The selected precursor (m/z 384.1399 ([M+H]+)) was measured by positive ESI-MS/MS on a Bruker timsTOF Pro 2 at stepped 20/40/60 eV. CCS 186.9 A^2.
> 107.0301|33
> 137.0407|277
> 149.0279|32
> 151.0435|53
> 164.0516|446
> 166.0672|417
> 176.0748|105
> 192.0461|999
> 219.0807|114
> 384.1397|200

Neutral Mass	383.1315
Candidate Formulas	C17H22FN3O4S (+2.9 ppm), C15H24F3N3OS2 (+3.5 ppm), C16H21F4NO5 (-7.7 ppm); 112 CHNOPSFCl formulas within 10 ppm
Formula	C17H22FN3O4S
Fragments	192.0461 C10H7FNO2+; 166.0672 C9H9FNO+; 164.0516 C9H7FNO+
Smiles	COc1ccc(F)c2[nH]c(C(=O)NCC3CCN(S(C)(=O)=O)CC3)cc12
